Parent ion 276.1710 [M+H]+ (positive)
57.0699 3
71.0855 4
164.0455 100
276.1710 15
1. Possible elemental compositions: C8H21N9S (-1.2 ppm), C15H21N3O2 (+1.3 ppm), C12H22FN3O3 (-2.9 ppm), C10H22ClN7 (+4.4 ppm), C13H26NO3P (-4.7 ppm)
2. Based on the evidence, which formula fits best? C15H21N3O2
3. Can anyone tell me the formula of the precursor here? C15H22N3O2+
4. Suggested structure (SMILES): CCCCC(CC)COC(=O)c1ncnc2[nH]ccc12
5. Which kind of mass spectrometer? Orbitrap ID-X
6. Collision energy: NCE 15%
